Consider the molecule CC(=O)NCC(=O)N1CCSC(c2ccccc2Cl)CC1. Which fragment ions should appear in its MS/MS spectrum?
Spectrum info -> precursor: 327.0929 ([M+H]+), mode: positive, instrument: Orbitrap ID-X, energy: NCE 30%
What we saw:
mz,intensity,formula
61.0106,3,C2H5S+
68.0493,2,C4H6N+
72.0442,7,C3H6NO+
86.0598,2,C4H8NO+
90.0370,100,C3H8NS+
100.0391,16,C4H6NO2+
151.0307,55,C9H8Cl+
228.0607,37,C11H15ClNS+
259.0074,6,
285.0822,11,C13H18ClN2OS+
